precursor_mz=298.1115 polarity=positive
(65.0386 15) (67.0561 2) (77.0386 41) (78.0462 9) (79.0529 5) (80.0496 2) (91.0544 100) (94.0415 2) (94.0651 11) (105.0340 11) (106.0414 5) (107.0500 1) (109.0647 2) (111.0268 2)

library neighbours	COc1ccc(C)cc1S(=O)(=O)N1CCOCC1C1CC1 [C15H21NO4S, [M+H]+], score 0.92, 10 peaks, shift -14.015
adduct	[M+H]+
formula	C14H19NO4S
fragments	106.0414 C7H6O+; 105.0340 C7H5O+; 94.0651 C6H8N+; 91.0544 C7H7+; 79.0529 C6H7+; 78.0462 C6H6+; 77.0386 C6H5+; 65.0386 C5H5+
diagnostic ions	77.0386 = phenyl
smiles	COc1ccc(C)cc1S(=O)(=O)N1CC(O)(C2CC2)C1
instrument	Bruker timsTOF Pro 2
collision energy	60 eV
ccs	164.5
